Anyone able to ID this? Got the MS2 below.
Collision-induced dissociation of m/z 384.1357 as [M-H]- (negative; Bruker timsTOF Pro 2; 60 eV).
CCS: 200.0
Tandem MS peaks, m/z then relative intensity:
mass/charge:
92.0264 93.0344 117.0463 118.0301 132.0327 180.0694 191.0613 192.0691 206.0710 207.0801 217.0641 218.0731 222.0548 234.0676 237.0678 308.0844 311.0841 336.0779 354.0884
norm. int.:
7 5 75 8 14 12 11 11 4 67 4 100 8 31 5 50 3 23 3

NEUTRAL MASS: 385.1426
PRECURSOR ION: C23H18N3O3-
FRAGMENTS: 308.0844 C20H10N3O-, 218.0731 C14H8N3-, 117.0463 C7H5N2-
FORMULA: C23H19N3O3
RDBE: 16
GROUPS: amide, phenol, benzene ring
SMILES: CCOc1ccccc1C(=O)Nc1ccccc1-c1nc2ccccc2nc1O
